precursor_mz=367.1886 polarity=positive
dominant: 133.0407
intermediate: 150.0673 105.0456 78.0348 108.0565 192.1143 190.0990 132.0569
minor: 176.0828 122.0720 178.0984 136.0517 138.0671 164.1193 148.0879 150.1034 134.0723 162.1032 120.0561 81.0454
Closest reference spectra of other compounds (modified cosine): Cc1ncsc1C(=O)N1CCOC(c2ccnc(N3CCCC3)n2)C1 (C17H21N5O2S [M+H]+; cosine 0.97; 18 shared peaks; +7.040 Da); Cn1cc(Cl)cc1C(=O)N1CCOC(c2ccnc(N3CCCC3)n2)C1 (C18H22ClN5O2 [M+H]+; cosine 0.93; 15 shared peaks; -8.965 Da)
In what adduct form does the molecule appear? [M+H]+
What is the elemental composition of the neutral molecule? C19H22N6O2
Assigned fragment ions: 150.0673 C7H8N3O+; 133.0407 C7H5N2O+; 105.0456 C6H5N2+
Rings/DBs: 12
Propose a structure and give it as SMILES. Cn1cc(C#N)cc1C(=O)N1CCOC(c2ccnc(N3CCCC3)n2)C1
Which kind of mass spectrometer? Bruker timsTOF Pro 2
CE: 60 eV
CCS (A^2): 186.6
